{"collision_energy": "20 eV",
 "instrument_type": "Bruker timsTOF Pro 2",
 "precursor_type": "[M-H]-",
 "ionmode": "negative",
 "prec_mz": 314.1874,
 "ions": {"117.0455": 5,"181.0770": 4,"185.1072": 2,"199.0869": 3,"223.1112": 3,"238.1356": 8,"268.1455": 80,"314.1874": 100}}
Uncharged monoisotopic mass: 315.1947. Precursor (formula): C18H24N3O2-. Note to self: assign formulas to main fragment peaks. 268.1455 C16H18N3O-, 238.1356 C15H16N3-, 117.0455 C7H5N2-. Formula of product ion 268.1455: C16H18N3O-. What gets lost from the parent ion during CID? C2H6O (ethanol) to 268.1455. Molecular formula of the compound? C18H25N3O2. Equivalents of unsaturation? 8. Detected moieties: tertiary amine, aniline nitrogen, nitrile, benzene ring, morpholine. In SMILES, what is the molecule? CCOC1CC(CNc2ccc(C#N)cc2)(N2CCOCC2)C1.
